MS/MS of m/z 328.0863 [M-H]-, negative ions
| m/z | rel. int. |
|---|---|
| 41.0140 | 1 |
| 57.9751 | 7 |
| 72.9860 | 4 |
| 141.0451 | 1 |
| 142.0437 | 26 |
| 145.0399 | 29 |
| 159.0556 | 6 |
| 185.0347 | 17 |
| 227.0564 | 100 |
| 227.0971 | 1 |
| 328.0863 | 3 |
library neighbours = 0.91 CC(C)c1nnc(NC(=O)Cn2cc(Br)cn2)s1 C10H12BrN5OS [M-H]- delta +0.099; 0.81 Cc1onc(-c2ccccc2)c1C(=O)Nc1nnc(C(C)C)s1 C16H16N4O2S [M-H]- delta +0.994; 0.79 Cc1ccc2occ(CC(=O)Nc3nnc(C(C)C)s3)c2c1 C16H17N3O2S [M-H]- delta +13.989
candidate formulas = C10H15F4N5OS (+0.7 ppm), C17H16ClN3O2 (+1.4 ppm), C16H16N3O3P (+2.0 ppm), C15H15N5O2S (-3.2 ppm), C16H21Cl2NO2 (-4.1 ppm); 30 CHNOPSFCl formulas within 5 ppm
formula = C15H15N5O2S
precursor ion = C15H14N5O2S-
smiles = CCCc1nnc(NC(=O)Cn2cnc3ccccc3c2=O)s1
instrument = Orbitrap ID-X
collision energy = NCE 45
